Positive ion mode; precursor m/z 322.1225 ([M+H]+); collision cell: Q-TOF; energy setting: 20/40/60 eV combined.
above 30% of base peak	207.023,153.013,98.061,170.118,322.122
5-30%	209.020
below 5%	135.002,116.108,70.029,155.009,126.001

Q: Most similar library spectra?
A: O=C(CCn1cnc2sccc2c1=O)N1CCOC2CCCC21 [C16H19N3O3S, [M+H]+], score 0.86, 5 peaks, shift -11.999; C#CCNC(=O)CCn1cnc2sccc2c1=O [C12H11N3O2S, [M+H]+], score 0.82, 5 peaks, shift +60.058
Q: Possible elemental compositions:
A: C15H19N3O3S (+1.6 ppm), C15H22ClF2NS (+7.1 ppm), C8H19F3N5O3P (-7.9 ppm), C9H19ClF3N5O2 (-8.5 ppm), C11H15N9OS (+10.0 ppm); 51 CHNOPSFCl formulas within 10 ppm
Q: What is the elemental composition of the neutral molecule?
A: C15H19N3O3S
Q: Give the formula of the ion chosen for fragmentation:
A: C15H20N3O3S+
Q: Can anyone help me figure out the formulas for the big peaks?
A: 207.023 C9H7N2O2S+, 170.118 C9H16NO2+, 153.013 C6H5N2OS+, 135.002 C6H3N2S+, 116.108 C6H14NO+, 98.061 C5H8NO+, 70.029 C3H4NO+
Q: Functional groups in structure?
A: amide; morpholine; thiophene; pyrimidine
Q: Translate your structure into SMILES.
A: O=C(CCn1cnc2sccc2c1=O)N1CCOCC1(C)C
